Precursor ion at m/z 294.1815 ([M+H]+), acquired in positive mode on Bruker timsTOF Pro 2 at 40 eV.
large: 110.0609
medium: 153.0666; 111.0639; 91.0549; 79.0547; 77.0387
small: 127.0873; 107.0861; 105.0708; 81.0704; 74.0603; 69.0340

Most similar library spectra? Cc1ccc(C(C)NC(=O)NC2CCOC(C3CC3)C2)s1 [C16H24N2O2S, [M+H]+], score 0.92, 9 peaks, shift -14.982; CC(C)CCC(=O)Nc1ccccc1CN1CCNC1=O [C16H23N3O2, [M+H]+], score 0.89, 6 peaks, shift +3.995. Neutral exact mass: 293.1739. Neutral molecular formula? C15H23N3O3. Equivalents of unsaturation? 6. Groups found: urea. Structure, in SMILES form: Cc1nc(CNC(=O)NC2CCOC(C3CC3)C2)oc1C. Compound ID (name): 1-(2-cyclopropyloxan-4-yl)-3-[(4,5-dimethyl-1,3-oxazol-2-yl)methyl]urea.
